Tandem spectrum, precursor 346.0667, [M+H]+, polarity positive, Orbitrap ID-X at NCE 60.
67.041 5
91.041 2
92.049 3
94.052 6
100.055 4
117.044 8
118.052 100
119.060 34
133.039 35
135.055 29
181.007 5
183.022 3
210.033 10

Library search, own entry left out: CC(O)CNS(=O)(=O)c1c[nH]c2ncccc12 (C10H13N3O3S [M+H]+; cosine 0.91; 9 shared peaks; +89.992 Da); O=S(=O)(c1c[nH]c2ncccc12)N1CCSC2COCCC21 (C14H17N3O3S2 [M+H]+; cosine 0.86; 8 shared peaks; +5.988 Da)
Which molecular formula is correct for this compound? C13H13F2N3O4S
Which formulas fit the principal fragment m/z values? 210.033 C8H8N3O2S+; 181.007 C7H5N2O2S+; 119.060 C7H7N2+; 118.052 C7H6N2+; 117.044 C7H5N2+
Resolved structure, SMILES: O=C(O)C1CN(S(=O)(=O)c2c[nH]c3ncccc23)CCC1(F)F
